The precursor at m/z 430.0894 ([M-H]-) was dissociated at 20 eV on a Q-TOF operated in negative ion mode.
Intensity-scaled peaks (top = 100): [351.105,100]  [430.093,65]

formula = C20H21N3O4S2
fragments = 351.105 C19H17N3O2S-
groups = amide; aniline nitrogen; sulfonamide; benzene ring; furan; thiazole
smiles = CS(=O)(=O)N1CCCc2cc(-c3csc(CC(=O)NCc4ccco4)n3)ccc21
